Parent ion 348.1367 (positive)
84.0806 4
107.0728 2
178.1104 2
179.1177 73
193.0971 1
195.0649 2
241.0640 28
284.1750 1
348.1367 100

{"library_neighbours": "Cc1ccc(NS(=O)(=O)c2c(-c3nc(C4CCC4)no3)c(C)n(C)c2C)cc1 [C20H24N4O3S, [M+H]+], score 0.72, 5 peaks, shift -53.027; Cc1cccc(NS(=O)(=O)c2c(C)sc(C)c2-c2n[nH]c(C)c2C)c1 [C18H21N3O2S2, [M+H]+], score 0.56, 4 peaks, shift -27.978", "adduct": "[M+H]+", "neutral_mass": "347.1304", "formula": "C17H21N3O3S", "smiles": "CCN1CCCn2cc(S(=O)(=O)Nc3cccc(C)c3)cc2C1=O", "name": "2-ETHYL-N-(3-METHYLPHENYL)-1-OXO-1H,2H,3H,4H,5H-PYRROLO[1,2-A][1,4]DIAZEPINE-8-SULFONAMIDE", "instrument": "Orbitrap ID-X", "collision_energy": "NCE 20%"}
